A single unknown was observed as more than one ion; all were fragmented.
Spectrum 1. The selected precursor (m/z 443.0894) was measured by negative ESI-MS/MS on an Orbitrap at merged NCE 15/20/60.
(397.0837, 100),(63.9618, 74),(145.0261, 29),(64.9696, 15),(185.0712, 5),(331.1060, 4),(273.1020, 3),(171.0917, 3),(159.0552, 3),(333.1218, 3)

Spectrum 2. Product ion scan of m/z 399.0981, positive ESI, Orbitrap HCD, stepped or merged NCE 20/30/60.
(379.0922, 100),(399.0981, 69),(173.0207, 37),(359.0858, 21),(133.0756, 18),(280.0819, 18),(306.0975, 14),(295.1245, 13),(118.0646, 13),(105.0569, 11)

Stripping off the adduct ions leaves 398.0912 from 443.0894 as [M+HCOO]-, 398.0908 from 399.0981 as [M+H]+.
Candidate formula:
C18H17F3N2O3S
Which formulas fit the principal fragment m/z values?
from the [M+HCOO]- precursor, 397.0837 C18H16F3N2O3S-, 331.1060 C18H14F3N2O-, 63.9618 O2S-
SMILES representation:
O=C(Nc1ccc(N2CCCCS2(=O)=O)cc1)c1ccccc1C(F)(F)F
